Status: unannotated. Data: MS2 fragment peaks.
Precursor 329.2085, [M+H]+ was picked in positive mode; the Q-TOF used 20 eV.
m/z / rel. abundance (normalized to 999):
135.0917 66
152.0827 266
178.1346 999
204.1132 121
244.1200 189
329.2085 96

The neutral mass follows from [M+H]+ as 329.2085 - 1.0073 = 328.2012 Da.
A 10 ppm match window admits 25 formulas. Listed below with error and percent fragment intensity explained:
C17H24N6O +0.2 ppm, 100%
C9H26ClFN10 -0.7 ppm, 89%
C16H28N2O5 +4.3 ppm, 93%
C15H29N4O2P -4.8 ppm, 93%
C16H29ClN4O -5.4 ppm, 93%
C17H24N6O (+0.2 ppm, RDBE 9) gives the best fit to the product ions.
Sub-formulas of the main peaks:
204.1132 C11H14N3O+, loss of C6H11N3
178.1346 C10H16N3+, loss of C7H9N3O
152.0827 C7H10N3O+, loss of C10H15N3
135.0917 C8H11N2+, loss of C9H14N4O
Fragment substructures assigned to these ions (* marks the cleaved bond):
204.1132 *C(=O)N1CCN(c2cc(C)ccn2)CC1
178.1346 *N1CCN(c2cc(C)ccn2)CC1
152.0827 *C(=O)Nc1c(C)nn(C)c1C
The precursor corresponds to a C17H24N6O species with structure Cc1ccnc(N2CCN(C(=O)Nc3c(C)nn(C)c3C)CC2)c1.
